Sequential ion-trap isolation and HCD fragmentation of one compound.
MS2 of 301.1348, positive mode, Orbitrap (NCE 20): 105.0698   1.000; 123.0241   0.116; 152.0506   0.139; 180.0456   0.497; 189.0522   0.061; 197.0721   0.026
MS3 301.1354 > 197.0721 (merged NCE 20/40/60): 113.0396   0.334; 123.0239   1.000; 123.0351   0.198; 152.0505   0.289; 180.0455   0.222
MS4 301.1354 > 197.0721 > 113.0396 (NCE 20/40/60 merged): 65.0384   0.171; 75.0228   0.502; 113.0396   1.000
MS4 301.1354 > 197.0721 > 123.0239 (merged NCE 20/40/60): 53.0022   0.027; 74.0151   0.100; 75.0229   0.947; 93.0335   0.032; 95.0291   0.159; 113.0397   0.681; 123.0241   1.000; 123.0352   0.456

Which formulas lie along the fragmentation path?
C17H18FN2O2+ -(C8H8)-> C9H10FN2O2+ -(C2H6N2O)-> C7H4FO+
Which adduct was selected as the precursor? [M+H]+. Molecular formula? C17H17FN2O2. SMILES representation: CC(NC(=O)CNC(=O)c1cccc(F)c1)c1ccccc1.
